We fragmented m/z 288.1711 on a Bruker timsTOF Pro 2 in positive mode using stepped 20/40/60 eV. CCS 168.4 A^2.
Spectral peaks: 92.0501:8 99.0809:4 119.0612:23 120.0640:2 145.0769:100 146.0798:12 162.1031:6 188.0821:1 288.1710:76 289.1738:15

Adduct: [M+H]+
Formula: C16H21N3O2
Smiles: c1(C)cccn2cc(CNC(=O)C3CCCOC3C)nc12
